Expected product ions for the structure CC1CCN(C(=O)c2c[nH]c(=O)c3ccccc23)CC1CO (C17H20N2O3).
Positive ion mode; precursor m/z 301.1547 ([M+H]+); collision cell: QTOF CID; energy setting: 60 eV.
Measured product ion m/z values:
89.039 100
112.113 5 C7H14N+
116.050 16 C8H6N+
117.034 14
130.124 9 C7H16NO+
144.045 48 C9H6NO+
172.040 33 C10H6NO2+
